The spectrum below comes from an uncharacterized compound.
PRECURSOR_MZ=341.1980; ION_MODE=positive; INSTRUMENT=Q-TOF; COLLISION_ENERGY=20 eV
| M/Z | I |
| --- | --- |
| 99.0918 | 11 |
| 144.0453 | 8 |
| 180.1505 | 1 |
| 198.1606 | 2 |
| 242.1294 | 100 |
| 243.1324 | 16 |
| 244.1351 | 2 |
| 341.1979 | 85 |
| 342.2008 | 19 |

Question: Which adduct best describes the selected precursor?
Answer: [M+H]+
Question: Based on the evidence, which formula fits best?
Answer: C19H24N4O2
Question: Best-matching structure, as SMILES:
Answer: O=C(CCN1CCN(C(=O)c2cccc3cc[nH]c23)CC1)NC1CC1
